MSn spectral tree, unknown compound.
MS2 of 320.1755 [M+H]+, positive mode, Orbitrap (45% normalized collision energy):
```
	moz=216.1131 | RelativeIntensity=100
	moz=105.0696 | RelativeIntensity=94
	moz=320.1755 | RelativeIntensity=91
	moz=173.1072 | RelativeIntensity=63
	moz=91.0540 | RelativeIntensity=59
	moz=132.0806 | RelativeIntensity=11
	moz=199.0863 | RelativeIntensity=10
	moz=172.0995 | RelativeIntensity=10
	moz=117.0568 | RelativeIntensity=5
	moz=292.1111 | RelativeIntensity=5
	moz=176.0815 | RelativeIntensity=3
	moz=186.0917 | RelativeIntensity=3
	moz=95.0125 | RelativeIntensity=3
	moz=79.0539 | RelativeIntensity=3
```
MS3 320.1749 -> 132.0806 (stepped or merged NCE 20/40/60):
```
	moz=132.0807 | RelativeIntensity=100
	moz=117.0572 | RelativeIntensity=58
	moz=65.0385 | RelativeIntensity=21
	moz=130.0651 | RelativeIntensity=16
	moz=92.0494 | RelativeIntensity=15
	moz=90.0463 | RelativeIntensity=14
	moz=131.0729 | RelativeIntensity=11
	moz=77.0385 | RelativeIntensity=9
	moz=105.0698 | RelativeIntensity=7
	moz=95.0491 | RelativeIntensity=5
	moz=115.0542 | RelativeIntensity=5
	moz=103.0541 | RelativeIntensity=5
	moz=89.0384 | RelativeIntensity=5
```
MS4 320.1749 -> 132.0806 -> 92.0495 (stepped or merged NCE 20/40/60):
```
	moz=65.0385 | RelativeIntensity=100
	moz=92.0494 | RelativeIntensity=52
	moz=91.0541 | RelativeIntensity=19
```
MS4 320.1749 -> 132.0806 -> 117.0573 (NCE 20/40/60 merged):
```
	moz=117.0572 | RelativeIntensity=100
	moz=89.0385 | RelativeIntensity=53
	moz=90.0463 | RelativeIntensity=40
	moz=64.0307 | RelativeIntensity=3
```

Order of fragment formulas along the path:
C20H22N3O+ -(C11H12N2O)-> C9H10N+ -(C3H4)-> C6H6N+
C20H22N3O+ -(C11H12N2O)-> C9H10N+ -(CH3)-> C8H7N+
Question: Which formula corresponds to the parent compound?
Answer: C20H21N3O
Question: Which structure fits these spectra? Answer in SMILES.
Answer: Cc1cc(C)n(-c2ccc(C(=O)NC(C)c3ccccc3)cc2)n1
